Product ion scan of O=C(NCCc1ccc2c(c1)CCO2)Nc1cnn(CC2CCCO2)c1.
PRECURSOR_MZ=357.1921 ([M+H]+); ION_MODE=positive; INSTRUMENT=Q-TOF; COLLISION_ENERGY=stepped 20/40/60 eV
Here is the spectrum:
m/z 85.065/4|91.055/11|107.050/6|110.035/3|119.086/7|128.062/5|132.057/5|147.081/100|164.107/5|168.114/4|194.093/28|357.193/86
CCS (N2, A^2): 185.1
